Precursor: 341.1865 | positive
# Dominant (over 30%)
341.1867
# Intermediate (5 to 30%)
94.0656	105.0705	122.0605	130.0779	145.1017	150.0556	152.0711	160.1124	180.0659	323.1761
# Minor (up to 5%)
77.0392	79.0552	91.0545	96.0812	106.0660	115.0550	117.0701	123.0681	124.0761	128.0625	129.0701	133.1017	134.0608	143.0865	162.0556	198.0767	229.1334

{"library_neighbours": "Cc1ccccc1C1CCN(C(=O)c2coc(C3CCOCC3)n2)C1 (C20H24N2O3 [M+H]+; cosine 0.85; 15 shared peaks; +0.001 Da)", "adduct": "[M+H]+", "neutral_mass": "340.1787", "candidate_formulas": "C20H24N2O3 (+1.6 ppm), C18H29O4P (-3.3 ppm), C14H25N6O2P (+4.6 ppm), C13H21FN8O2 (+6.1 ppm), C18H23F3N2O (+8.7 ppm); 42 CHNOPSFCl formulas within 10 ppm", "formula": "C20H24N2O3", "precursor_ion": "C20H25N2O3+", "fragments": "180.0659 C9H10NO3+, 152.0711 C8H10NO2+, 150.0556 C8H8NO2+, 145.1017 C11H13+, 130.0779 C10H10+", "rdbe": "10", "smiles": "Cc1cc(C)c2c(c1)CCN(C(=O)c1coc(C3CCOCC3)n1)C2", "instrument": "Bruker timsTOF Pro 2", "collision_energy": "20/40/60 eV combined", "ccs": "264.6"}
